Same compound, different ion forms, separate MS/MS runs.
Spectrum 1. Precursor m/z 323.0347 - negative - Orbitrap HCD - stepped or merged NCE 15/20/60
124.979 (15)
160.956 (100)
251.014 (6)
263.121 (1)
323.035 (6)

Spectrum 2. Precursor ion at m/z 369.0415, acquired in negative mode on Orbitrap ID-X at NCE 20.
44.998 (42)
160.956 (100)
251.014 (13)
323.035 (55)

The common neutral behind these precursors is 324.0420 from 323.0347 as [M-H]-; 324.0433 from 369.0415 as [M+HCOO]-.
FORMULA	C15H14Cl2N2O2
FRAGMENTS	from the [M+HCOO]- precursor, 323.035 C15H13Cl2N2O2-; 160.956 C6H3Cl2O-
SMILES	CC(Oc1ccc(Cl)cc1Cl)C(=O)NCc1ccncc1
NAME	2-(2,4-dichlorophenoxy)-N-(pyridin-4-ylmethyl)propanamide
